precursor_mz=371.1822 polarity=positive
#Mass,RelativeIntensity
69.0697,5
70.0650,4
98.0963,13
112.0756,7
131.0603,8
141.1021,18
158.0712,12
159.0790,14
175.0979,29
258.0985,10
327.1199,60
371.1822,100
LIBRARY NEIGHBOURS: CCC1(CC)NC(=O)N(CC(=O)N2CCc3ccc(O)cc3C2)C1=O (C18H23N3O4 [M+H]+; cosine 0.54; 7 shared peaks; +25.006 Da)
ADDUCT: [M+H]+
FORMULA: C18H22N6O3
FRAGMENTS: 327.1199 C15H15N6O3+; 258.0985 C12H12N5O2+; 175.0979 C9H11N4+; 159.0790 C9H9N3+; 158.0712 C9H8N3+; 141.1021 C7H13N2O+; 131.0603 C8H7N2+; 98.0963 C6H12N+
GROUPS: amide; imide; urea; pyridine; imidazole
SMILES: CCC1(CC)NC(=O)N(CC(=O)NCc2ccnc(-n3ccnc3)c2)C1=O
INSTRUMENT: Orbitrap ID-X
COLLISION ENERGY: NCE 20/60 merged
